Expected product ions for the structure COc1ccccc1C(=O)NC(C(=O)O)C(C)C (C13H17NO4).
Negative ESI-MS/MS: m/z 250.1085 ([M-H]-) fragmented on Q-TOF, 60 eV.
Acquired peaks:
93.0342: 999 = C6H5O-, 93.0449: 193, 118.0266: 110, 146.0253: 162 = C8H4NO2-
CCS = 160.3
